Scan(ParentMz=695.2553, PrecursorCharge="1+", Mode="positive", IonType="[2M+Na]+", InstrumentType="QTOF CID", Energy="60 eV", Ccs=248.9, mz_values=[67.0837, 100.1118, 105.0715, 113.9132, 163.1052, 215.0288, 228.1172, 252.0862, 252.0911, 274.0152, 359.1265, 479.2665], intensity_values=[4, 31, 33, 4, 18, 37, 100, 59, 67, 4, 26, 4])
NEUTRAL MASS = 336.1319
FORMULA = C14H22F2N2O3S
FRAGMENTS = 100.1118 C6H14N+
SMILES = FC1(F)CCCC1CS(=O)(=O)N1CCCC1C(=O)NC1CC1
NAME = N-cyclopropyl-1-[(2,2-difluorocyclopentyl)methanesulfonyl]pyrrolidine-2-carboxamide
